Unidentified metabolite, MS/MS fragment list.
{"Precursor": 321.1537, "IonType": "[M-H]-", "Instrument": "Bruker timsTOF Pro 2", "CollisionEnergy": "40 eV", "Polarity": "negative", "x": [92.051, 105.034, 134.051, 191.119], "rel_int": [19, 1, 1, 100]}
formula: C16H20F2N4O
smiles: CC(C)(C)NC(=O)c1ccc(NCc2nccn2C(F)F)cc1
name: N-tert-butyl-4-({[1-(difluoromethyl)-1H-imidazol-2-yl]methyl}amino)benzamide
